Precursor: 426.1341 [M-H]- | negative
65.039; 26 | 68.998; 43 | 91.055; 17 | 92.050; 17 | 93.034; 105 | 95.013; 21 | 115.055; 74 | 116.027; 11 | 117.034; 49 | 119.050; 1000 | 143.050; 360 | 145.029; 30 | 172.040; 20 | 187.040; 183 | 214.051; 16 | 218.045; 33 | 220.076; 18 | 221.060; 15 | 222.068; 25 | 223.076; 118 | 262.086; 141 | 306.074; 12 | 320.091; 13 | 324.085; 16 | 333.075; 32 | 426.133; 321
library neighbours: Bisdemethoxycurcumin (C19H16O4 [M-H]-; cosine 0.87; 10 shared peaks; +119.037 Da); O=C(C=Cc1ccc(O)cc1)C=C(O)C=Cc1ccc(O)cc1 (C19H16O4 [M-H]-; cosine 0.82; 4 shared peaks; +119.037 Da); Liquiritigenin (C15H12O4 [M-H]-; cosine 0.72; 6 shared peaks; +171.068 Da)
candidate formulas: C18H22F5NO5 (-1.0 ppm), C26H21NO5 (-1.4 ppm), C16H27FNO9P (+1.5 ppm); 94 CHNOPSFCl formulas within 5 ppm
formula: C26H21NO5
fragments: 333.075 C20H13O5-; 262.086 C17H12NO2-; 187.040 C11H7O3-; 143.050 C10H7O-; 119.050 C8H7O-; 117.034 C8H5O-; 115.055 C9H7-; 93.034 C6H5O-
class: Phenylpropanoids and polyketides > Diarylheptanoids > Linear diarylheptanoids
smiles: Oc1ccc(C=CC(=O)C(C(=O)C=Cc2ccc(O)cc2)C(=O)Nc2ccccc2)cc1
name: CMC2.24
instrument: Orbitrap ID-X, MSn scans merged into one pseudo-MS2
collision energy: merged NCE 20/40/45/60
